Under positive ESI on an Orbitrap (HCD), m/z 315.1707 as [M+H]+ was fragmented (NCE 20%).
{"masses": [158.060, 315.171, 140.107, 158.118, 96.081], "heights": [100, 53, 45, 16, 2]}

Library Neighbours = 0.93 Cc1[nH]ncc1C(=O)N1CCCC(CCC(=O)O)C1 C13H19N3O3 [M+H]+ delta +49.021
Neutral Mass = 314.1630
Candidate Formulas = C18H22N2O3 (+1.2 ppm), C8H20F2N8O3 (+2.5 ppm), C15H29ClF2S (-3.9 ppm); 19 CHNOPSFCl formulas within 5 ppm
Formula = C18H22N2O3
Smiles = Cc1[nH]c2ccccc2c1C(=O)N1CCCC(CCC(=O)O)C1
